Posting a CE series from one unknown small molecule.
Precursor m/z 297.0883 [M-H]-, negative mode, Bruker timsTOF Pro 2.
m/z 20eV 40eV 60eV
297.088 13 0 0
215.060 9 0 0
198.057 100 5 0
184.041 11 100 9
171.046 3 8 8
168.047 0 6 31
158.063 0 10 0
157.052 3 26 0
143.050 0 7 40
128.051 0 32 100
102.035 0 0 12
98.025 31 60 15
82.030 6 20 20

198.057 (C12H8NO2-) is most intense at low collision energy but is overtaken by 128.051 (C9H6N-) at high collision energy.
1. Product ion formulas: 198.057 C12H8NO2-, 184.041 C11H6NO2-, 168.047 C11H6NO-, 158.063 C10H8NO-, 143.050 C10H7O-, 128.051 C9H6N-, 98.025 C4H4NO2-, 82.030 C4H4NO-
2. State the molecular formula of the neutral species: C16H14N2O4
3. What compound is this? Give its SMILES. Cc1cc(OCC(=O)Nc2ccc(O)c3ccccc23)no1
